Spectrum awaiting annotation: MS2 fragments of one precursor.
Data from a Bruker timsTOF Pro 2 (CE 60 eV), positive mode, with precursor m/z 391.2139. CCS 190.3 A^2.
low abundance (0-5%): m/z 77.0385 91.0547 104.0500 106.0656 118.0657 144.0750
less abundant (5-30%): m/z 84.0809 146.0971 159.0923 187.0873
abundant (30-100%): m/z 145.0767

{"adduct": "[M+H]+", "neutral_mass": "390.2056", "precursor_ion": "C23H27N4O2+", "fragments": "187.0873 C11H11N2O+, 159.0923 C10H11N2+, 146.0971 C10H12N+, 145.0767 C9H9N2+, 84.0809 C5H10N+", "diagnostic_ions": "84.0809 = tetrahydropyridinium (piperidine type)", "formula": "C23H26N4O2", "rdbe": "13", "groups": "amide; lactam; benzene ring; imidazole", "smiles": "c1(CCC(=O)N(C)C2CCCN(c3ccccc3)C2=O)nc2c(C)cccc2[nH]1", "name": "N-methyl-3-(4-methyl-1H-1,3-benzodiazol-2-yl)-N-(2-oxo-1-phenylpiperidin-3-yl)propanamide"}
